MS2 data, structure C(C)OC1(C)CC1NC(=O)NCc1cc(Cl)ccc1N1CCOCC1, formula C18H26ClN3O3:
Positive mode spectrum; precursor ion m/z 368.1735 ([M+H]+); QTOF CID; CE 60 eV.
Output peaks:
INTENSE (>30%): 210.0685 [C11H13ClNO+],182.0701,180.0581 [C10H11ClN+],154.0423 [C8H9ClN+],152.0267 [C8H7ClN+],145.0886 [C10H11N+],144.0816 [C10H10N+],131.0733 [C9H9N+],117.0577 [C8H7N+]
MODERATE (5-30%): 167.0499,146.0956 [C10H12N+],130.0659 [C9H8N+]
Ion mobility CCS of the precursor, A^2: 185.7
